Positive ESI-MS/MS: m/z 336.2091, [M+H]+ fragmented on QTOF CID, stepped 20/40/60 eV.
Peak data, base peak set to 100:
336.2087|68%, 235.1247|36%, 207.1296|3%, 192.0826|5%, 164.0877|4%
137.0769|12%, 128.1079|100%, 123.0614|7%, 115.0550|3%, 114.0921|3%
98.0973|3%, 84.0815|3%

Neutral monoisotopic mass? 335.2009. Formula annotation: C18H26FN3O2. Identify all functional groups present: lactam; tertiary amine; benzene ring; piperazine; morpholine; aryl fluoride. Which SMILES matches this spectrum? c1(C2C(=O)NCCN2CCN2CCOC(C)C2)ccc(F)cc1C. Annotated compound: 3-(4-fluoro-2-methylphenyl)-4-[2-(2-methylmorpholin-4-yl)ethyl]piperazin-2-one.
